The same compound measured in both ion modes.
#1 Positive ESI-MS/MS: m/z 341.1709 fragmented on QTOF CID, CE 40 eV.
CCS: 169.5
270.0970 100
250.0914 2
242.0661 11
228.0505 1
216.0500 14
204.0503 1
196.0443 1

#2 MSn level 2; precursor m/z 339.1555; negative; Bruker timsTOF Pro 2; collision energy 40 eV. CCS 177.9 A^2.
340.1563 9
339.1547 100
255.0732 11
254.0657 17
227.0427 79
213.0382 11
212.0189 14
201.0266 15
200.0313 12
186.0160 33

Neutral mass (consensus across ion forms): 340.1636 from 341.1709 as [M+H]+, 340.1628 from 339.1555 as [M-H]-
FORMULA: C15H19F3N6
FRAGMENTS: from the [M-H]- precursor, 254.0657 C10H7F3N5-, 213.0382 C8H4F3N4-, 212.0189 C7HF3N5-
SMILES: c1nc2c(N3CCCC3CN3CCCC3)nc(C(F)(F)F)nc2[nH]1
